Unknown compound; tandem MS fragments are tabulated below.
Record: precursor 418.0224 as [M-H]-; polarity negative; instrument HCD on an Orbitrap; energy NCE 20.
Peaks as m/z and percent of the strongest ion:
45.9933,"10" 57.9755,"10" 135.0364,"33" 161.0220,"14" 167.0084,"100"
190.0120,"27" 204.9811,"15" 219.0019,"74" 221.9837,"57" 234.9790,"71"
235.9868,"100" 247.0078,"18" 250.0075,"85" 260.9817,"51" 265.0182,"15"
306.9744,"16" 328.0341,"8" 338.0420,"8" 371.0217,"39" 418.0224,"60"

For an [M-H]- ion, the uncharged species has mass 418.0224 + 1.0073 = 419.0297 Da.
Elemental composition C14H9F4N5O4S (-3.5 ppm, RDBE 11), picked from 136 formulas within 5 ppm.
Top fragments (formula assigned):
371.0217 C14H7F4N4O2S-, loss of HNO2
306.9744 C8H2F3N4O4S-, loss of C6H6FN
190.0120 C7H3F3NO2-, loss of C7H5FN4O2S
167.0084 C7H4FN2S-, loss of C7H4F3N3O4
57.9755 CNS-, loss of C13H8F4N4O4
45.9933 NO2-, loss of C14H8F4N4O2S
Formula C14H9F4N5O4S - structure O=[N+]([O-])c1cc(C(F)(F)F)cc([N+](=O)[O-])c1NNC(=S)Nc1ccc(F)cc1.
